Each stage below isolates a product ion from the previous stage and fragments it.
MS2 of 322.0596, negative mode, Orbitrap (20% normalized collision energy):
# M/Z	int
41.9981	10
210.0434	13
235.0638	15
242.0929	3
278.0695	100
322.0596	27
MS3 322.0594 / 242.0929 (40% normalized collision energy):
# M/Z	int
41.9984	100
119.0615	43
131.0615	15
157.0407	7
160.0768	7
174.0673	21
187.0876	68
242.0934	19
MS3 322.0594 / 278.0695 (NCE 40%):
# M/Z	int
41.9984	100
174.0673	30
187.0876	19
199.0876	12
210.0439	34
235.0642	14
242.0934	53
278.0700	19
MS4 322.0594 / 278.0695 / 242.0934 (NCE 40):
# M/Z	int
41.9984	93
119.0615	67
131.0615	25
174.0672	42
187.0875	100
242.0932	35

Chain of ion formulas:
C14H13ClN3O4-, minus CHClO2 gives C13H12N3O2-
C14H13ClN3O4-, minus CO2 gives C13H13ClN3O2-, minus ClH gives C13H12N3O2-
Adduct	[M-H]-
Formula	C14H14ClN3O4
Smiles	O=C1NCCN1c1cc(NC(=O)C2(C(=O)O)CC2)ccc1Cl
